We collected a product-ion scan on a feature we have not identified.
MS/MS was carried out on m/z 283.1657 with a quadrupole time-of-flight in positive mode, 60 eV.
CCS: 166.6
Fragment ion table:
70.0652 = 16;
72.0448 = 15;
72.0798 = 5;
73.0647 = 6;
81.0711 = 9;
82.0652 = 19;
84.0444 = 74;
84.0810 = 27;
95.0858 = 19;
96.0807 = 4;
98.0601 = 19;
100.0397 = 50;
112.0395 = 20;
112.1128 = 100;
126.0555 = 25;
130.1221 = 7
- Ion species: [M+H]+
- Precursor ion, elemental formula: C14H23N2O4+
- Fragmentation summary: 126.0555 C6H8NO2+, 112.1128 C7H14N+, 100.0397 C4H6NO2+, 84.0810 C5H10N+, 84.0444 C4H6NO+
- Suggest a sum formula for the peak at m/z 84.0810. C5H10N+
- Do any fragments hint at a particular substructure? 70.0652 = pyrrolinium (proline/pyrrolidine immonium)
- Proposed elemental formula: C14H22N2O4
- Equivalents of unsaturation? 5
- Substructures: amide; imide; morpholine
- Compound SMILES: C1CC(=O)N(CCC(=O)N2CC(C)OC(C)(C)C2)C1=O
